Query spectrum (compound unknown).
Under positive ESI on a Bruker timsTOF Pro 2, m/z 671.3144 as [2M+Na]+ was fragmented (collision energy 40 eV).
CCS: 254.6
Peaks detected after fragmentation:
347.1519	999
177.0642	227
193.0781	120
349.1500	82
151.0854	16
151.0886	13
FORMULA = C15H24N4O2S
GROUPS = amide, urea, pyrrolidine, thiazole
SMILES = CC(C)c1nc(CCNC(=O)NCC(=O)N2CCCC2)cs1
NAME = 1-[2-oxo-2-(pyrrolidin-1-yl)ethyl]-3-{2-[2-(propan-2-yl)-1,3-thiazol-4-yl]ethyl}urea
